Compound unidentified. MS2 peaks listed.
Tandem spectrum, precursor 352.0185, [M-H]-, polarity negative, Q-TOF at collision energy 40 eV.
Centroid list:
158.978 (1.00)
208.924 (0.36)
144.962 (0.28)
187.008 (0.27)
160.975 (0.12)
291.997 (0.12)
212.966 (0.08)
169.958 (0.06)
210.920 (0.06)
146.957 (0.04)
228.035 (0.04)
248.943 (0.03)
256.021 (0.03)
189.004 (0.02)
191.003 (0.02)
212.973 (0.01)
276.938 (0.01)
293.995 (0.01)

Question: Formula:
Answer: C13H17Cl2NO4S
Question: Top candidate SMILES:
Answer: CCCC(C)(NS(=O)(=O)c1cc(Cl)cc(Cl)c1)C(=O)OC
